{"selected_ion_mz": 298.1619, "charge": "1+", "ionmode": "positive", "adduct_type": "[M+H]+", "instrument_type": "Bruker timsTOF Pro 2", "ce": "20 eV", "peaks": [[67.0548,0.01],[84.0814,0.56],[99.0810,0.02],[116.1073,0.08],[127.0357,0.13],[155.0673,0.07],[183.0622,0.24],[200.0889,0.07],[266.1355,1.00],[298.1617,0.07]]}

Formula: C16H21F2NO2
Smiles: COCC1CCC1NC(=O)CCCc1cc(F)ccc1F
